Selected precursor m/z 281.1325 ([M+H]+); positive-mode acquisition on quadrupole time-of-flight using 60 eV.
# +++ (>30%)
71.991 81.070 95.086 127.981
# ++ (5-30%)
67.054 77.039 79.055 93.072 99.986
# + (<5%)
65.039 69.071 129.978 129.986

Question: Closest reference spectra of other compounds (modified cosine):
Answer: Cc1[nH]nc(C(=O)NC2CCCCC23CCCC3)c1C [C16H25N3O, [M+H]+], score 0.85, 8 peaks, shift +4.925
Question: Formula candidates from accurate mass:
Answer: C11H21FN2O3S (-1.7 ppm), C14H20N2O2S (+2.4 ppm), C19H17FO (-4.0 ppm), C10H20N2O7 (-6.5 ppm), C16H18F2O2 (-8.1 ppm); 23 CHNOPSFCl formulas within 10 ppm
Question: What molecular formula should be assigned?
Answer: C14H20N2O2S
Question: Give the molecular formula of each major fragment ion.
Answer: 127.981 C4H2NO2S+; 99.986 C3H2NOS+; 95.086 C7H11+; 81.070 C6H9+; 79.055 C6H7+; 77.039 C6H5+; 71.991 C2H2NS+; 67.054 C5H7+
Question: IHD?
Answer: 6
Question: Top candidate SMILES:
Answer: O=C(NC1CCCCC12CCCC2)c1csc(=O)[nH]1
Question: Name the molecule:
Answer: 2-oxo-N-{spiro[4.5]decan-6-yl}-2,3-dihydro-1,3-thiazole-4-carboxamide
